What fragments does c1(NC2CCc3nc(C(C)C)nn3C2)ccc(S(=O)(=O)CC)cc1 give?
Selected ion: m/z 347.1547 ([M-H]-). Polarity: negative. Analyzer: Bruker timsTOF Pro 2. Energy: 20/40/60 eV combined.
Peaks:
91.043 <8> = C6H5N-
107.039 <14>
124.088 <6> = C6H10N3-
136.088 <3> = C7H10N3-
155.004 <22>
184.044 <27> = C8H10NO2S-
239.130 <3> = C14H15N4-
254.154 <15>
270.149 <12>
318.116 <3> = C15H18N4O2S-
347.155 <100> = C17H23N4O2S-
CCS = 194.2
